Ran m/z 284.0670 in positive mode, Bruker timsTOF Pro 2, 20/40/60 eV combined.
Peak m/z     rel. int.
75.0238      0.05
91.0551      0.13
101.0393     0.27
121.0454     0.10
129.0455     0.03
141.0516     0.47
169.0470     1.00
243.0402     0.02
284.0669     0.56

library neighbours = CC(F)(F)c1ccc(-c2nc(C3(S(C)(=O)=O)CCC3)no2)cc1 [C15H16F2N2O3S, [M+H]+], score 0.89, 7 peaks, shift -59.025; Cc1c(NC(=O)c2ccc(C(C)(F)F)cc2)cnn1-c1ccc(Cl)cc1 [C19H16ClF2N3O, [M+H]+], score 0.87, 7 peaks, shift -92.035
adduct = [M+H]+
candidate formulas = C14H15ClFNS (-0.2 ppm), C12H11F2N3OS (+2.2 ppm), C17H8F3N (-4.1 ppm), C14H9F4NO (-8.1 ppm), C9H15F2N3OS2 (-9.7 ppm); 37 CHNOPSFCl formulas within 10 ppm
formula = C12H11F2N3OS
fragments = 169.0470 C9H7F2O+; 141.0516 C8H7F2+
groups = amide; benzene ring
smiles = Cc1nsc(NC(=O)c2ccc(C(C)(F)F)cc2)n1
